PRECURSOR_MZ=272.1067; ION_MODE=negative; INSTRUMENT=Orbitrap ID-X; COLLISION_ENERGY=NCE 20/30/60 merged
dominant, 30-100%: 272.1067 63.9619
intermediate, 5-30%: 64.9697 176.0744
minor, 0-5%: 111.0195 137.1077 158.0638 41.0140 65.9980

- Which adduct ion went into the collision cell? [M-H]-
- Which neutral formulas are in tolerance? C6H20ClN7OS (+0.4 ppm), C12H12FN7 (+0.6 ppm), C11H19N3O3S (-2.7 ppm), C12H20NO4P (+3.6 ppm), C9H13F2N7O (-3.6 ppm); 13 CHNOPSFCl formulas within 5 ppm
- Write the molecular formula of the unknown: C11H19N3O3S
- Which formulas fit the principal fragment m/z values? 176.0744 C7H14NO2S-; 64.9697 HO2S-; 63.9619 O2S-
- Present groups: sulfonamide
- In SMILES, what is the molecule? Cc1onc(N)c1S(=O)(=O)NC1CCCC1(C)C
